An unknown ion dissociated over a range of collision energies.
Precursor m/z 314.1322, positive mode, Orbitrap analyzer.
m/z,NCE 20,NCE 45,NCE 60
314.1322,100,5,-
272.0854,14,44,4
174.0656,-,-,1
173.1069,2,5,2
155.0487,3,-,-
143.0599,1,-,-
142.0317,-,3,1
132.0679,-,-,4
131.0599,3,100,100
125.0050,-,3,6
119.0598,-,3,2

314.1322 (C17H20N3OS+) is most intense at low collision energy but is overtaken by 131.0599 (C8H7N2+) at high collision energy.
1. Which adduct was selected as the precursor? [M+H]+
2. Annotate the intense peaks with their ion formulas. 272.0854 C14H14N3OS+, 131.0599 C8H7N2+
3. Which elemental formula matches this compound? C17H19N3OS
4. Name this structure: 5-METHYL-N-{[1-(PROPAN-2-YL)-1H-1,3-BENZODIAZOL-5-YL]METHYL}THIOPHENE-2-CARBOXAMIDE
5. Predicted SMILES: CC(C)n1cnc2cc(CNC(=O)c3ccc(C)s3)ccc21
